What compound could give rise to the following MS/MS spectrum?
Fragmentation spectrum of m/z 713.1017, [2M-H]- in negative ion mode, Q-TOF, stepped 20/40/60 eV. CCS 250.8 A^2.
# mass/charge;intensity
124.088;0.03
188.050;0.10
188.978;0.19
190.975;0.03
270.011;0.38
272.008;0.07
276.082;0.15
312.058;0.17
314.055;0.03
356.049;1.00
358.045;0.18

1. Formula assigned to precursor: C28H31Cl2N6O8S2-
2. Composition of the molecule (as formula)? C14H16ClN3O4S
3. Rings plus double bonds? 8
4. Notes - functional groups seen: carboxylic acid; sulfonamide; benzene ring; pyrazole; aryl chloride
5. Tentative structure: Cc1c(Cl)cc(S(=O)(=O)Nc2ccn(C(C)C)n2)cc1C(=O)O
